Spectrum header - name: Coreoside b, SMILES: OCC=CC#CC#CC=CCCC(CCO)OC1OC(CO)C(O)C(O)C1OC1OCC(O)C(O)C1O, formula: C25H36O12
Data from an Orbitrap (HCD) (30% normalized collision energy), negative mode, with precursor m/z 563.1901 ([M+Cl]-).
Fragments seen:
|m/z|Int.|
|---:|---:|
|149.046|100|
|191.056|92|
|89.024|47|
|131.035|41|
|233.067|38|
|101.024|19|
|59.014|17|
|71.014|14|
|119.035|10|
|113.025|8|
